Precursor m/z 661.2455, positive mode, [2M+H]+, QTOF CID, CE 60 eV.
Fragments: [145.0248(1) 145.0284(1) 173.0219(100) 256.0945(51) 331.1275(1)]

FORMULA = C15H17F3N2O3
FRAGMENTS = 256.0945 C13H13F3NO+
GROUPS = carboxylic acid; amide; secondary amine; benzene ring; pyrrolidine; trifluoromethyl
SMILES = CC1(NCC(=O)O)CCN(C(=O)c2cccc(C(F)(F)F)c2)C1
